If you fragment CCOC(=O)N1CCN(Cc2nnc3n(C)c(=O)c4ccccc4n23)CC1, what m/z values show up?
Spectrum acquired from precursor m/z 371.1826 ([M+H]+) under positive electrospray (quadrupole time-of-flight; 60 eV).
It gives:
70.065 0.34 = C4H8N+,
84.068 0.17 = C4H8N2+,
88.039 0.10 = C3H6NO2+,
97.076 0.91 = C5H9N2+,
99.092 0.84 = C5H11N2+,
142.074 0.30,
143.082 1.00 = C6H11N2O2+,
171.113 0.41 = C8H15N2O2+
CCS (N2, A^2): 197.0
